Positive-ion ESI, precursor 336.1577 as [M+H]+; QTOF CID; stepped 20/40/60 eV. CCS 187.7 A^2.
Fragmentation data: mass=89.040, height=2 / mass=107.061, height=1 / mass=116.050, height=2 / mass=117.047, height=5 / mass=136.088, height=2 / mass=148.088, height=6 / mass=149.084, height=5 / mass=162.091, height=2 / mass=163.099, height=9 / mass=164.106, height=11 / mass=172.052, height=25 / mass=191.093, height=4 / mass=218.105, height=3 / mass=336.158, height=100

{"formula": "C17H17N7O", "rdbe": "13", "groups": "amide; aniline nitrogen; benzene ring", "smiles": "CNc1cc2c(nn1)CCN(C(=O)c1cnn(-c3ccccc3)n1)C2"}
